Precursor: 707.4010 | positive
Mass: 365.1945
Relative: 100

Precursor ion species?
[2M+Na]+
What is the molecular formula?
C19H26N4O2
Fragment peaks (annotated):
365.1945 C19H26N4NaO2+
Calc. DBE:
9
MS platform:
Bruker timsTOF Pro 2
Collision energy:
stepped 20/40/60 eV
Collision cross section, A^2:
284.1
